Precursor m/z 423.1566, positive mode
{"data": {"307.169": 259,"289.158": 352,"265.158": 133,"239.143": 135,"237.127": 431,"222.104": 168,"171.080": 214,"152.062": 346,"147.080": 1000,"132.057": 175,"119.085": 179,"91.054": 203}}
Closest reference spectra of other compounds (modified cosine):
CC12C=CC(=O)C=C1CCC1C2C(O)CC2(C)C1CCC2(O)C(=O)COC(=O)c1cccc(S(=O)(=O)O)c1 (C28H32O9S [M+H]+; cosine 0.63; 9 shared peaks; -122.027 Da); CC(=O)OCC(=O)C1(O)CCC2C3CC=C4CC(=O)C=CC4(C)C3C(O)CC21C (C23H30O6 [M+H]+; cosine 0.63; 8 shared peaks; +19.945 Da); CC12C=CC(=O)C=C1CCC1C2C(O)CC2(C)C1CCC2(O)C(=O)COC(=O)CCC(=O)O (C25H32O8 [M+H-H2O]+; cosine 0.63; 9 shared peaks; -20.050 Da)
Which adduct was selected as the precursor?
[M+H-H2O]+
So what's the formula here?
C21H29O8P
Which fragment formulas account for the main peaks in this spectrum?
307.169 C21H23O2+; 289.158 C21H21O+; 237.127 C17H17O+; 152.062 C12H8+; 147.080 C10H11O+
Assign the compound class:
Lipids and lipid-like molecules > Steroids and steroid derivatives > Pregnane steroids
Translate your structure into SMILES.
CC12C=CC(=O)C=C1CCC1C2C(O)CC2(C)C1CCC2(O)C(=O)COP(=O)(O)O
Which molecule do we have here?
Prednisolone phosphate
MS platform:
Orbitrap ID-X, MSn scans merged into one pseudo-MS2
Which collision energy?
merged NCE 20/30/40/60
